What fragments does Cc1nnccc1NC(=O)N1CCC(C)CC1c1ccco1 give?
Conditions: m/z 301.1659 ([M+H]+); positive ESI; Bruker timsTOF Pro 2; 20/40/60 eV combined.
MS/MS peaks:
strong (>30%): 81.0343 [C5H5O+] 110.0713 [C5H8N3+] 136.0511 [C6H6N3O+] 166.1234 [C10H16NO+] 192.1025 [C11H14NO2+] 301.1665 [C16H21N4O2+]
medium (5-30%): 77.0394 [C6H5+] 79.0549 [C6H7+] 91.0549 [C7H7+] 93.0703 [C7H9+] 96.0811 [C6H10N+] 98.0970 [C6H12N+] 122.0606 [C7H8NO+] 149.0602 [C9H9O2+] 149.0968 [C10H13O+] 164.1080 [C10H14NO+]
Collision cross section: 172.7
